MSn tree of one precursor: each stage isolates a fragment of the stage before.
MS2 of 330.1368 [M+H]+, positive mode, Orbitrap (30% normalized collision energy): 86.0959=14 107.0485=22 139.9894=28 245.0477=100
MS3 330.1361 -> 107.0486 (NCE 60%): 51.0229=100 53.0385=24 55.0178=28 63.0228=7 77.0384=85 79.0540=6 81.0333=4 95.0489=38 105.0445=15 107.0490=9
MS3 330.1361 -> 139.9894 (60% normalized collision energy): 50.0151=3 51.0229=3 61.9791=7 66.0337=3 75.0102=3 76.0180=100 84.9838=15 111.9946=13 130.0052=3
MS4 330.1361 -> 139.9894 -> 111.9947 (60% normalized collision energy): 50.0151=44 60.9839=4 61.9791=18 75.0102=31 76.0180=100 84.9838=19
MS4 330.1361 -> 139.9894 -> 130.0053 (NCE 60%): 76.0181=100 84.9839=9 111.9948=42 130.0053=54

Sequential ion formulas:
C18H21ClN3O+ -(C12H18N2)-> C6H3ClNO+ -(CO)-> C5H3ClN+
Identify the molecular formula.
C18H20ClN3O
Which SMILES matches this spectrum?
c1cc(CN2CCCCC2)ccc1NC(=O)c1cccnc1Cl
Proposed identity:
2-chloro-N-[4-(1-piperidinylmethyl)phenyl]nicotinamide
